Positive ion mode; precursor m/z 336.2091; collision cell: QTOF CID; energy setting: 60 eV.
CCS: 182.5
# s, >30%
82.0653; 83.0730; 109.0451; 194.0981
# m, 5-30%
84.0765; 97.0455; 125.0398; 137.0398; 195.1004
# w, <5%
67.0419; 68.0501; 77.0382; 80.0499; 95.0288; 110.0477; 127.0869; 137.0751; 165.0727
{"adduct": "[M+H]+", "formula": "C18H26FN3O2", "smiles": "CN1CCN(C(=O)CCN2CCC(Oc3cccc(F)c3)C2)CC1", "name": "3-[3-(3-fluorophenoxy)pyrrolidin-1-yl]-1-(4-methylpiperazin-1-yl)propan-1-one"}
